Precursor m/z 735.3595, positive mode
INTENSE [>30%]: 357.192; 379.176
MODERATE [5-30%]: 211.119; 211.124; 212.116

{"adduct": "[2M+Na]+", "formula": "C19H24N4O3", "fragments": "211.124 C14H15N2+; 211.119 C9H15N4O2+", "smiles": "Cc1noc(C2CCCN(C(=O)NC3CCOc4c(C)cccc43)C2)n1", "instrument": "Bruker timsTOF Pro 2", "collision_energy": "20 eV", "ccs": "251.6"}
